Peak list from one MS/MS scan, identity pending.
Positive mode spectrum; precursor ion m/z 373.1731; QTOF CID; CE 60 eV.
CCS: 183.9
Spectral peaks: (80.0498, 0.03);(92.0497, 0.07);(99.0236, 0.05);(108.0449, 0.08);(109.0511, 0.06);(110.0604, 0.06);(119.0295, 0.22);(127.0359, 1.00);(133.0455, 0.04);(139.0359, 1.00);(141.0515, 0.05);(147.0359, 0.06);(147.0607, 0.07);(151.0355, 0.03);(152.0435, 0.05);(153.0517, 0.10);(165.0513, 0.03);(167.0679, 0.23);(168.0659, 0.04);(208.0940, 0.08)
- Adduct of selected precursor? [M+H]+
- State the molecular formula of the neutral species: C21H22F2N2O2
- Connectivity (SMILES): O=C(N1CCC(OCc2ccncc2)C1)C1(c2ccc(F)cc2F)CCC1
